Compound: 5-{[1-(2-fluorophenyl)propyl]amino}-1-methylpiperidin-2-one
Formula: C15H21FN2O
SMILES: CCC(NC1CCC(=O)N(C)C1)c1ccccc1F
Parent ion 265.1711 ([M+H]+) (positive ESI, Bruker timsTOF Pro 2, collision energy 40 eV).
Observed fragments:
ABUNDANT [>30%]: 109.0453 [C7H6F+] | LESS ABUNDANT [5-30%]: 112.0762 [C6H10NO+] | LOW ABUNDANCE [<5%]: 129.1027 [C6H13N2O+] 83.0298 98.0606 [C5H8NO+]
CCS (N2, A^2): 161.9
